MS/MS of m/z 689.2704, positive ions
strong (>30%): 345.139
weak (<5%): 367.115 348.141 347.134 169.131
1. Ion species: [2M+H]+
2. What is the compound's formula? C17H20N4O2S
3. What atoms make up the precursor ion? C34H41N8O4S2+
4. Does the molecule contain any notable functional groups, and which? amide, lactam, piperidine, thiophene, pyrazole
5. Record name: 1-{1-[3-(thiophen-3-yl)-1H-pyrazole-4-carbonyl]piperidin-4-yl}pyrrolidin-2-one
6. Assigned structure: O=C(c1c[nH]nc1-c1ccsc1)N1CCC(N2CCCC2=O)CC1
7. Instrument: Bruker timsTOF Pro 2
8. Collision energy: 20 eV
9. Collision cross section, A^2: 254.7
